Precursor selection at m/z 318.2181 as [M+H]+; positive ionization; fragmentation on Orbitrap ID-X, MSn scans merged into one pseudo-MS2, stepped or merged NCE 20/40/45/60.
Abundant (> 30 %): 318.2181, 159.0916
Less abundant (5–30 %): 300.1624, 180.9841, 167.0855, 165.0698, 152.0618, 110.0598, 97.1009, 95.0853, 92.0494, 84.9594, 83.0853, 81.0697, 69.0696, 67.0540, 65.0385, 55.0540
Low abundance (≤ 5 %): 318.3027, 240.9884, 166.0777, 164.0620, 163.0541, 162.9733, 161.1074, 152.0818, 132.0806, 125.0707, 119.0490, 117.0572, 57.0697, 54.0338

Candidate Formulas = C18H27N3O2 (+1.6 ppm), C15H28FN3O3 (-2.0 ppm), C17H32ClNO2 (-4.2 ppm); 7 CHNOPSFCl formulas within 5 ppm
Formula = C18H27N3O2
Precursor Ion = C18H28N3O2+
Diagnostic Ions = 57.0697 = butyl cation
Smiles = CCCCC1CCC(c2nc(C#N)c(N3CCOCC3)o2)CC1
